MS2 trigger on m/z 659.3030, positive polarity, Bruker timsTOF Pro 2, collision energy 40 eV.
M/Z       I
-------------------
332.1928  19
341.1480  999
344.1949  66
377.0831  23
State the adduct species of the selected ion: [2M+Na]+
Give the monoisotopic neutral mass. 318.1580
Write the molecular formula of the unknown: C17H22N2O4
